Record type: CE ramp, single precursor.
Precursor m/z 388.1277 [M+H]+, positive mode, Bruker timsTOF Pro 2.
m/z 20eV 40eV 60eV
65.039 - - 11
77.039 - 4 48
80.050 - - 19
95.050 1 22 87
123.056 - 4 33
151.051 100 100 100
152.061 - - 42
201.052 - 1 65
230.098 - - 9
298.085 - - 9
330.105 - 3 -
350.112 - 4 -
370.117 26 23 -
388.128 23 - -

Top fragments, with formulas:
370.117 C20H15F3N3O+, 201.052 C13H7F2+, 151.051 C7H7N2O2+, 77.039 C6H5+
Which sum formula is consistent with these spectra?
C20H16F3N3O2
Structure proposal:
Cc1n[nH]c(=O)c(C(=O)Nc2ccc(-c3ccccc3)c(C(F)(F)F)c2)c1C
